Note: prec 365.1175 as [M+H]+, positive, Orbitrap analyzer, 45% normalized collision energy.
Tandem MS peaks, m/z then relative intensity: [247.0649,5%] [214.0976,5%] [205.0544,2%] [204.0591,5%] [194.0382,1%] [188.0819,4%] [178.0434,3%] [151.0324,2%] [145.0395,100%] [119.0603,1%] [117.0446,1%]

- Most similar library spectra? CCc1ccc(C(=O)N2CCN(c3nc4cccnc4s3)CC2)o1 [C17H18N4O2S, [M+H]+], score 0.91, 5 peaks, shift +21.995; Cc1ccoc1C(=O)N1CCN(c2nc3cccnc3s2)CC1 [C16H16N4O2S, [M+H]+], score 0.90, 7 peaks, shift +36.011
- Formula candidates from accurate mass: C10H20N8O3S2 (+0.7 ppm), C18H16N6OS (-1.1 ppm), C13H27F2O3PS2 (-1.4 ppm), C16H26FO2PS2 (+1.7 ppm); 61 CHNOPSFCl formulas within 5 ppm
- What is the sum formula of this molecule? C18H16N6OS
- Which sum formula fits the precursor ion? C18H17N6OS+
- For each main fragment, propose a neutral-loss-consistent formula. 214.0976 C12H12N3O+; 204.0591 C10H10N3S+; 145.0395 C8H5N2O+
- Proposed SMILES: O=C(c1cnc2ccccn12)N1CCN(c2ncnc3ccsc23)CC1
